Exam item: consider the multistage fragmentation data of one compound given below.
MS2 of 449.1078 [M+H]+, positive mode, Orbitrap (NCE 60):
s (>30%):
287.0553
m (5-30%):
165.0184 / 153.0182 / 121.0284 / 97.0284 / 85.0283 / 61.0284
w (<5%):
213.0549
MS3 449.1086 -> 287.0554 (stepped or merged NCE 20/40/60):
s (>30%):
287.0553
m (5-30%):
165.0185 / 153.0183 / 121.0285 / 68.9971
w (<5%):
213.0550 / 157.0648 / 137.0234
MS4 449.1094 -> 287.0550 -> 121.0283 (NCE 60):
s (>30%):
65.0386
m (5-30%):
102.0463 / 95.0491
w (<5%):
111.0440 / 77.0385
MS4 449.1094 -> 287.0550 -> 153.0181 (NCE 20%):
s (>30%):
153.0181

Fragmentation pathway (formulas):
C21H21O11+ -(C6H10O5)-> C15H11O6+
{"formula": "C21H20O11", "class": "Flavonoid glycosides", "smiles": "C1(O)C(O)C(CO)OC(Oc2c(-c3ccc(O)cc3)oc3cc(O)cc(O)c3c2=O)C1O"}
